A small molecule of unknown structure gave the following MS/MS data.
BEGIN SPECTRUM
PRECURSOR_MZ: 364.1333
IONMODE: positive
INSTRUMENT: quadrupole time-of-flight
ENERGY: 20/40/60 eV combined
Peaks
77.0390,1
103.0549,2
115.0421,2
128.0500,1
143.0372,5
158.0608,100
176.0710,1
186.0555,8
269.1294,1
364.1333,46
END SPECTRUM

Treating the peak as [M+H]+ leaves a neutral of 364.1333 - 1.0073 = 363.1260 Da.
Mass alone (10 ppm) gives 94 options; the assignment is C17H21N3O4S, error +2.1 ppm, RDBE 9.
Consistent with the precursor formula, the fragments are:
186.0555 C11H8NO2+, loss of C6H14N2O2S
158.0608 C10H8NO+, loss of C7H14N2O3S
Cleaved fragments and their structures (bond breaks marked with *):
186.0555 *C(=O)c1ccc2cc(OC)ccc2n1
158.0608 *c1ccc2cc(OC)ccc2n1
This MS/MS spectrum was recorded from COc1ccc2nc(C(=O)N3CCC(NS(C)(=O)=O)CC3)ccc2c1, which has the formula C17H21N3O4S.
